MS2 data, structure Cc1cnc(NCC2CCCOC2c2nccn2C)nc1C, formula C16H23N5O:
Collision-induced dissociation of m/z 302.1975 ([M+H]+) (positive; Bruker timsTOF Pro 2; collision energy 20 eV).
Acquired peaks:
> 136.088 71
> 167.119 1000
> 179.119 54
> 302.198 974
CCS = 170.8
